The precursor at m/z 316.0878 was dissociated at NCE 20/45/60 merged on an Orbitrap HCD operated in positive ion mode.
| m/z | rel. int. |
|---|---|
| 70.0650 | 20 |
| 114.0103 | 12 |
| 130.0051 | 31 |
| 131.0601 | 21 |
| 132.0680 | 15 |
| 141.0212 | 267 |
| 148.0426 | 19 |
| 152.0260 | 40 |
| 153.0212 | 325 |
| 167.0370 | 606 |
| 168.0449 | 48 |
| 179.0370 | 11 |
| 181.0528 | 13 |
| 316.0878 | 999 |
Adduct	[M+H]+
Neutral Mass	315.0808
Formula	C13H18ClN3O2S
Smiles	CN(CC1CN(c2ccc(Cl)cn2)C1)S(=O)(=O)C1CC1
Name	N-{[1-(5-chloropyridin-2-yl)azetidin-3-yl]methyl}-N-methylcyclopropanesulfonamide
